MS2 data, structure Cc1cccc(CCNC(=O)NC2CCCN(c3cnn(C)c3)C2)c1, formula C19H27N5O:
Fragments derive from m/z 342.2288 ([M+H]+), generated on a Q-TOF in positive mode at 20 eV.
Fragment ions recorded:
136.113 (2.8) = C9H14N+
164.119 (100.0) = C9H14N3+
181.145 (93.6) = C9H17N4+
207.124 (68.6) = C10H15N4O+
342.230 (49.6) = C19H28N5O+
